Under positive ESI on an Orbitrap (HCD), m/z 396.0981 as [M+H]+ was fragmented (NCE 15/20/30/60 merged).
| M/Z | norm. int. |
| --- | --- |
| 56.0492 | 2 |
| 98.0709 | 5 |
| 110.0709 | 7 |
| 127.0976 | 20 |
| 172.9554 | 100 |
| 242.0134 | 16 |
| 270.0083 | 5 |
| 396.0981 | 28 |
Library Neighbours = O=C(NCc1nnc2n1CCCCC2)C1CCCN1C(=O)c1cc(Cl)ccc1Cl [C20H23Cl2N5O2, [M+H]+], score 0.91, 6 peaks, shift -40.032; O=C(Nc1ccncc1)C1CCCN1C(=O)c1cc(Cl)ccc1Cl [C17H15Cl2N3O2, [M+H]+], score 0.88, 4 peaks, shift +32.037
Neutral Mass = 395.0916
Candidate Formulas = C16H18F4NO4P (-0.3 ppm), C17H19Cl2N5O2 (-1.9 ppm), C9H15F5N7O3P (+3.6 ppm), C17H22N3O2PS2 (+4.3 ppm); 91 CHNOPSFCl formulas within 5 ppm
Formula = C17H19Cl2N5O2
Precursor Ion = C17H20Cl2N5O2+
Smiles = Cc1nnc(CNC(=O)C2CCCN2C(=O)c2cc(Cl)ccc2Cl)n1C
